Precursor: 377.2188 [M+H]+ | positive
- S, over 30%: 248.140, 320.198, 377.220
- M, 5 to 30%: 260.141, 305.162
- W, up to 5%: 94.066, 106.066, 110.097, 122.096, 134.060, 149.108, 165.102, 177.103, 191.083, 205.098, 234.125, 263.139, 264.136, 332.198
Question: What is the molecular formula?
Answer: C19H28N4O4
Question: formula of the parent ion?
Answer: C19H29N4O4+
Question: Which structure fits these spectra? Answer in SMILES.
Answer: CC1(C)COCCN1C(=O)c1cnc(C2CCN(C3CCNC3=O)CC2)o1
Question: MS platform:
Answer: Bruker timsTOF Pro 2
Question: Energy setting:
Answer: stepped 20/40/60 eV
Question: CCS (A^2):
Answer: 197.7
